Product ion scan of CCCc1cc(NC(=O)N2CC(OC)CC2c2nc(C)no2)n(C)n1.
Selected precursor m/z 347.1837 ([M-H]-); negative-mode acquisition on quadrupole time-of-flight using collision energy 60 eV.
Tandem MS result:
66.0349:34 91.0306:50 105.0347:2 109.0409:100 123.0549:5 135.0588:3 150.0692:4
